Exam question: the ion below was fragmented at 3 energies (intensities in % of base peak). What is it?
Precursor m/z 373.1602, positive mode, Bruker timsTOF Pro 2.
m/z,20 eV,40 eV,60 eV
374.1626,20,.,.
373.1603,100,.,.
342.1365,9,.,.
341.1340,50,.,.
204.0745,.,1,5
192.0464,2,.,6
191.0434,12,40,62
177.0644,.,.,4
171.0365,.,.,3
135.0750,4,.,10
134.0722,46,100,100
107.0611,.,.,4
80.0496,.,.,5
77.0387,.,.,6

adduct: [M+H]+
formula: C15H19F3N6O2
smiles: COCc1nc2n(n1)CC(NC(=O)c1cn(CC(F)(F)F)nc1C)CC2
